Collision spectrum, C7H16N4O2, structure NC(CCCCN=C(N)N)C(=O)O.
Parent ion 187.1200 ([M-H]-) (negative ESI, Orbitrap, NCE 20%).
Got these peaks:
128.071/4
145.097/100
170.092/31
187.119/50
